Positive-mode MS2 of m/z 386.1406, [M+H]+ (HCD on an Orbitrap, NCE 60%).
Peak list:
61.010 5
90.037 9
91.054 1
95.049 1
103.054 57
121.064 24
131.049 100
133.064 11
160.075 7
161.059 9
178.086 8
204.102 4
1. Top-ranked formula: C21H23NO4S
2. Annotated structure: COc1ccccc1CC(=O)N1CCSC(c2ccc3c(c2)OCO3)CC1
